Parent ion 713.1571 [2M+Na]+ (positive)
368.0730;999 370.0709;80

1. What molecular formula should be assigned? C18H16FNO3S
2. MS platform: Bruker timsTOF Pro 2
3. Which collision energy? 20 eV
4. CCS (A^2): 248.8
